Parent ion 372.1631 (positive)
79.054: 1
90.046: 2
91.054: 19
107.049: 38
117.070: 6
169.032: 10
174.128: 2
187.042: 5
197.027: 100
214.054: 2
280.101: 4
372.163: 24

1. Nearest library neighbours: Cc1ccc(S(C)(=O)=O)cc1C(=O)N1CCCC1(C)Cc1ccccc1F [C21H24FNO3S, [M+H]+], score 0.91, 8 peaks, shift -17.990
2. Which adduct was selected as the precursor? [M+H]+
3. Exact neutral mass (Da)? 371.1555
4. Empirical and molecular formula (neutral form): C21H25NO3S
5. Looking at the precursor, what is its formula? C21H26NO3S+
6. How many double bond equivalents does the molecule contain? 10
7. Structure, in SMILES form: Cc1ccc(S(C)(=O)=O)cc1C(=O)N1CCCCC1Cc1ccccc1
8. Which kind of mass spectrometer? Orbitrap ID-X
9. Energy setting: NCE 20/30/60 merged
